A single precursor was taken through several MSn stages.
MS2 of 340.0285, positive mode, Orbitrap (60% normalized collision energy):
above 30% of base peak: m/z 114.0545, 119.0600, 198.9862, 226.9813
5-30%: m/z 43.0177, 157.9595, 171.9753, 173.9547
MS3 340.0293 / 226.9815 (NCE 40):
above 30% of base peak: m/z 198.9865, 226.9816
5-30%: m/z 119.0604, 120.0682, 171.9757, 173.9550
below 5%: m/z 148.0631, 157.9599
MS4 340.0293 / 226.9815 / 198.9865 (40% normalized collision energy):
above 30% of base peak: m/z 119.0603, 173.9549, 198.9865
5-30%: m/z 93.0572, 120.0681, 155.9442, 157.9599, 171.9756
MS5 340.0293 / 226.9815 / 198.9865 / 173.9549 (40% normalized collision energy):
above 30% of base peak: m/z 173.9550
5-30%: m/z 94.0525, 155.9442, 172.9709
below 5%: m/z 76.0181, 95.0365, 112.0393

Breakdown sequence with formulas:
C13H15BrN3O3+, minus C5H7NO2 gives C8H8BrN2O+, minus CO gives C7H8BrN2+
{"adduct": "[M+H]+", "formula": "C13H14BrN3O3", "smiles": "Cc1cc(COCC(=O)N(C)c2ccc(Br)cn2)no1"}
